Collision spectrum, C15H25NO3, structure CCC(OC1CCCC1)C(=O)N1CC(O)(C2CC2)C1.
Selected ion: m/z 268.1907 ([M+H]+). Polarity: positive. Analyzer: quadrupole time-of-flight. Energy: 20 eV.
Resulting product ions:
strong (>30%): 200.1289 [C10H18NO3+]
medium (5-30%): 268.1909 [C15H26NO3+] 114.0916 [C6H12NO+] 96.0808 [C6H10N+]
weak (<5%): 182.1178 [C10H16NO2+] 140.0706 [C7H10NO2+]
